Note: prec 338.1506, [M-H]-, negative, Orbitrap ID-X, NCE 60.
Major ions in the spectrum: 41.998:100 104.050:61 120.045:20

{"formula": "C19H21N3O3", "smiles": "O=C(NC(Cc1cccnc1)C(=O)NC1CCOC1)c1ccccc1"}
